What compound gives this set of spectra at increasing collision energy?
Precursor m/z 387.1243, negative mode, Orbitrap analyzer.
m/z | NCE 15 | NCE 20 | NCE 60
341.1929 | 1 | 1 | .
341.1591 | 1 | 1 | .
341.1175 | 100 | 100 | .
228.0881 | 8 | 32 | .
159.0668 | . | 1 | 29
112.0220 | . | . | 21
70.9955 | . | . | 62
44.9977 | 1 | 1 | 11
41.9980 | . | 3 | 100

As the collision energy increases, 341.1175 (C16H17N6OS-) gives way to 41.9980 (CNO-) as the dominant ion.
1. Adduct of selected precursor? [M+HCOO]-
2. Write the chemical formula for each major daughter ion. 341.1175 C16H17N6OS-; 228.0881 C11H10N5O-; 112.0220 C5H6NS-; 41.9980 CNO-
3. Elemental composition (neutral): C16H18N6OS
4. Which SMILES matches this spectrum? Cc1nc(C)c(C(=O)NCCNc2cc(-n3cccc3)ncn2)s1
